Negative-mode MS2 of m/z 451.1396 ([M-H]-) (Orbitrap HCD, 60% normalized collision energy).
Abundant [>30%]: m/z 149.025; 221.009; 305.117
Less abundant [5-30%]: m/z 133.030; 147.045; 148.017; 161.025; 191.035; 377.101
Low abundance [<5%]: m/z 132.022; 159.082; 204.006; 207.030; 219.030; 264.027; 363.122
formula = C25H24O8
smiles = c1c(C2=C(OC)C(=O)OC2(Cc2ccc3c(c2)C=CC(C)(C)O3)C(=O)OC)ccc(O)c1O
